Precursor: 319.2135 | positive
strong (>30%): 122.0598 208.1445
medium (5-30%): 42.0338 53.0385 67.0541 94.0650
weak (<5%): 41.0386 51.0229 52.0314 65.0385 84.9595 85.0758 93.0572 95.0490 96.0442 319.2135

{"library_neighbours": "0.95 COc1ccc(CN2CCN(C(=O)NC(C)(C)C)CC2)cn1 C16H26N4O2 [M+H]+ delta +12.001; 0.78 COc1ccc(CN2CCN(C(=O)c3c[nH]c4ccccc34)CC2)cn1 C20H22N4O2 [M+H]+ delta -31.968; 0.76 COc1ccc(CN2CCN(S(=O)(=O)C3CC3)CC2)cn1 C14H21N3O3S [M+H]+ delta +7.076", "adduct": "[M+H]+", "candidate_formulas": "C14H27FN4O3 (-1.6 ppm), C17H26N4O2 (+2.0 ppm), C16H31ClN2O2 (-3.7 ppm), C12H27ClN8 (+4.7 ppm); 7 CHNOPSFCl formulas within 5 ppm", "formula": "C17H26N4O2", "rdbe": "7", "smiles": "COc1ccc(CN2CCN(C(=O)NC3CCCC3)CC2)cn1", "name": "N-CYCLOPENTYL-4-[(6-METHOXYPYRIDIN-3-YL)METHYL]PIPERAZINE-1-CARBOXAMIDE", "instrument": "Orbitrap ID-X, MSn scans merged into one pseudo-MS2", "collision_energy": "merged NCE 15/20/40/60"}
